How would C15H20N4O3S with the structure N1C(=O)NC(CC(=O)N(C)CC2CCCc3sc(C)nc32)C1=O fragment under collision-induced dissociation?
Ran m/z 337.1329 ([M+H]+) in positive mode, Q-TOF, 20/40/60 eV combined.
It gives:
81.0705 (42), 91.0550 (188), 97.0114 (118), 98.0242 (25), 108.0814 (22), 125.0428 (238), 126.0410 (52), 132.0815 (23), 150.0379 (29), 154.0695 (229), 164.0534 (27), 166.0694 (678), 168.0657 (35), 197.1114 (286), 277.1008 (122), 337.1336 (999)
